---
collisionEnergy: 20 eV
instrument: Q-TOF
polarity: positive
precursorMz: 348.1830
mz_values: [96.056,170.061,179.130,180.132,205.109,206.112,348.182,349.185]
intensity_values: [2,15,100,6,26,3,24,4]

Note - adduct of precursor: [M+H]+. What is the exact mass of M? 347.1746. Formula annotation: C20H21N5O. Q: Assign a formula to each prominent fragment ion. 205.109 C10H13N4O+; 179.130 C9H15N4+; 170.061 C11H8NO+. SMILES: O=C(c1ccc(-c2ccccc2)[nH]1)N1CCC(Nc2cccnn2)CC1.
